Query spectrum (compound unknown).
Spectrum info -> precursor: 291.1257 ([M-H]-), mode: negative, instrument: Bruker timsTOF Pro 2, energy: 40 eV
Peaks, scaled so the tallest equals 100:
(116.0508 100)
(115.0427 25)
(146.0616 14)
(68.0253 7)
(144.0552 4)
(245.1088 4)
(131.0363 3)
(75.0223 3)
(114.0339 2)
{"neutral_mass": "292.1324", "precursor_ion": "C17H15N4O-", "fragments": "146.0616 C9H8NO-; 116.0508 C8H6N-; 115.0427 C8H5N-", "formula": "C17H16N4O", "rdbe": "12", "groups": "amide, benzene ring", "smiles": "n1(-c2cccc(C(=O)Nc3cc(C)ccc3C)c2)ccnn1"}
